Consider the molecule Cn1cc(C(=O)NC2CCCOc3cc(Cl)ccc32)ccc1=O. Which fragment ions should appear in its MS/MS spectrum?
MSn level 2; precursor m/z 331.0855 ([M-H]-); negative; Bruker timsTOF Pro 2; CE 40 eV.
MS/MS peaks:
strong (>30%): 126.996 [C6H4ClO-]
medium (5-30%): 107.038 108.046 [C6H6NO-] 151.051 [C7H7N2O2-] 154.007 [C7H5ClNO-] 162.045 179.027 [C10H8ClO-] 194.000 [C9H5ClNO2-] 254.069 [C14H10N2O3-]
Ion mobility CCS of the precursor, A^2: 182.3
